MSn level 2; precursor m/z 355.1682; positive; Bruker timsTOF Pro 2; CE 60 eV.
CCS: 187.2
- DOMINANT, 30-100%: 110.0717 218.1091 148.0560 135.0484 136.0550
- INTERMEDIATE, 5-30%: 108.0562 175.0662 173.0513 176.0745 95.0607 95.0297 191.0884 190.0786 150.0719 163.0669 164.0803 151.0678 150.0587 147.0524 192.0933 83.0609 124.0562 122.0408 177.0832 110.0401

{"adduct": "[M+H]+", "formula": "C18H19FN6O", "smiles": "c1(-n2nc(NC3CCN(c4cnn(C)c4)C3=O)cc2C)cccc(F)c1"}
